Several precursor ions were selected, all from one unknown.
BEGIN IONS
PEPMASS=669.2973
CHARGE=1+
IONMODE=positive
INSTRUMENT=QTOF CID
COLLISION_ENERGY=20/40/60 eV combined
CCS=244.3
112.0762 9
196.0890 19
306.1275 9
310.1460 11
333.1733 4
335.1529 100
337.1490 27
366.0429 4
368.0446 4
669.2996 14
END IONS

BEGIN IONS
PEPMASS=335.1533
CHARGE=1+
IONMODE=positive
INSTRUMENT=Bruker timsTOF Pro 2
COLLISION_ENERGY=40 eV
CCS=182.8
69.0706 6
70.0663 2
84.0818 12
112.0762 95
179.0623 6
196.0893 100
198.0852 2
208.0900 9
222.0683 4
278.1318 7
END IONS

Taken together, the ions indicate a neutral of 334.1450 from 669.2973 as [2M+H]+, 334.1460 from 335.1533 as [M+H]+.
Formula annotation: C18H23ClN2O2. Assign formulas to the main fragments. from the [M+H]+ precursor, 278.1318 C16H21ClNO+; 208.0900 C12H15ClN+; 196.0893 C11H15ClN+; 112.0762 C6H10NO+; 84.0818 C5H10N+. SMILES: CC1(C(=O)N2CCC(c3cccc(Cl)c3)CC2)CCC(=O)NC1. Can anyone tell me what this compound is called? 5-[4-(3-chlorophenyl)piperidine-1-carbonyl]-5-methylpiperidin-2-one.
